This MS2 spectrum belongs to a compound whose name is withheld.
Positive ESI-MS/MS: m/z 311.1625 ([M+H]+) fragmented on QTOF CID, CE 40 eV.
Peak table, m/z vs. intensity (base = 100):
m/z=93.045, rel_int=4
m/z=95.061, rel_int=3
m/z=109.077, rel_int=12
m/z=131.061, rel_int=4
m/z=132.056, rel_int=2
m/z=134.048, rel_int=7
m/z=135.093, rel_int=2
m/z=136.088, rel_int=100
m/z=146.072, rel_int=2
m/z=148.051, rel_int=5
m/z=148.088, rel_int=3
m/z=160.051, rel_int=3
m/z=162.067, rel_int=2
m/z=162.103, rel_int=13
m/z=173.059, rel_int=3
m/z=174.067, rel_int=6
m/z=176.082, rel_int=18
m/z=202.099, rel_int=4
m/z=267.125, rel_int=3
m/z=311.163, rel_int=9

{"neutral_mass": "310.1542", "precursor_ion": "C16H19N6O+", "fragments": "176.082 C9H10N3O+, 162.103 C9H12N3+, 136.088 C7H10N3+", "formula": "C16H18N6O", "rdbe": "11", "groups": "aniline nitrogen; benzene ring; piperazine; imidazole; pyrimidine", "name": "4-[4-(5-methylpyrimidin-4-yl)piperazin-1-yl]-2,3-dihydro-1H-1,3-benzodiazol-2-one", "smiles": "Cc1cncnc1N1CCN(c2cccc3[nH]c(=O)[nH]c23)CC1"}
